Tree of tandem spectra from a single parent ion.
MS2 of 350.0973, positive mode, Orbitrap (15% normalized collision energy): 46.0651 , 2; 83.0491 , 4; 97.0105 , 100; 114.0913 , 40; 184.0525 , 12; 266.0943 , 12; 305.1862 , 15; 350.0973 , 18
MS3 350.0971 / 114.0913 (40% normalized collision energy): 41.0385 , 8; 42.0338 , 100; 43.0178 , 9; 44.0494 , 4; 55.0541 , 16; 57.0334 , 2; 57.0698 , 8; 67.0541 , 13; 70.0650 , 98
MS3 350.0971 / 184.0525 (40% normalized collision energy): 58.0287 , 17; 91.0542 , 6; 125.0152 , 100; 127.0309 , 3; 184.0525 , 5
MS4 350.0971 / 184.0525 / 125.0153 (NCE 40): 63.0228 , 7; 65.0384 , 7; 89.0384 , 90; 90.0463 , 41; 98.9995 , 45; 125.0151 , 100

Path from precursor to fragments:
C18H21ClNO2S+, minus C12H9ClOS gives C6H12NO+
C18H21ClNO2S+, minus C9H10OS gives C9H11ClNO+, minus C2H5NO gives C7H6Cl+
ADDUCT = [M+H]+
FORMULA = C18H20ClNO2S
SMILES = O=C(Cc1ccccc1Cl)N(Cc1cccs1)C1CCOCC1
